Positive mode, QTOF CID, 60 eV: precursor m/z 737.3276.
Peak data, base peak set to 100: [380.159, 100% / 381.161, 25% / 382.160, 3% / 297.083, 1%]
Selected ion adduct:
[2M+Na]+
What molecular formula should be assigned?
C19H23N3O4
